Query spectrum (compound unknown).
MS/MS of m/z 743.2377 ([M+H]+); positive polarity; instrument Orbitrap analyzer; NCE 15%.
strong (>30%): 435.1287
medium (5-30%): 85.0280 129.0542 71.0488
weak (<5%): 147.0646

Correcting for [M+H]+, the parent compound comes out at 743.2377 - 1.0073 = 742.2304 Da.
Filtering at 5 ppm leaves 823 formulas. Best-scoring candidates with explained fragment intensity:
C32H45F3O12S2 0.0 ppm, 100%
C40H35N6O7P -0.1 ppm, 100%
C33H42O19 -2.2 ppm, 100%
Result: C33H42O19 (-2.2 ppm, RDBE 13). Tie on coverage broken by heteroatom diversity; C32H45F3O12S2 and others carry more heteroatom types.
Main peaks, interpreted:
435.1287 C21H23O10+, loss of C12H20O9
147.0646 C6H11O4+, loss of C27H32O15
129.0542 C6H9O3+, loss of C27H34O16
85.0280 C4H5O2+, loss of C29H38O17
71.0488 C4H7O+, loss of C29H36O18
Proposed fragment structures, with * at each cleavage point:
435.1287 *Oc1c(-c2ccc(OCCO)c(OCCO)c2)oc2cc(OCCO)cc(O)c2c1=O
147.0646 *C1OC(C)C(O)C(O)C1O
85.0280 *C(C)C(O)C(*)O
Output: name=Troxerutin; formula=C33H42O19; smiles=CC1OC(OCC2OC(Oc3c(-c4ccc(OCCO)c(OCCO)c4)oc4cc(OCCO)cc(O)c4c3=O)C(O)C(O)C2O)C(O)C(O)C1O
Structural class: Flavonoids / Flavonoid glycosides
